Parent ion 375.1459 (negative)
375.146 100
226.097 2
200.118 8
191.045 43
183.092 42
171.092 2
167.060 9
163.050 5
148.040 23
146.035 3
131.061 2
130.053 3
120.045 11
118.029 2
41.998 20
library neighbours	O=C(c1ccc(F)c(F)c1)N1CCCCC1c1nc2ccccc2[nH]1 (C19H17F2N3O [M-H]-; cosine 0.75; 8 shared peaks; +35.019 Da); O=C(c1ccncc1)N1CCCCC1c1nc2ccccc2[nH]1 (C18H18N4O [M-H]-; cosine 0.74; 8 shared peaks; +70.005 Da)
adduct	[M-H]-
neutral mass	376.1535
formula	C21H20N4O3
name	[2-(1H-benzimidazol-2-yl)piperidin-1-yl](3-hydroxy-2H-1,4-benzoxazin-6-yl)methanone
smiles	O=C1COc2ccc(C(=O)N3CCCCC3c3nc4ccccc4[nH]3)cc2N1
instrument	Orbitrap ID-X
collision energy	stepped or merged NCE 20/45/60
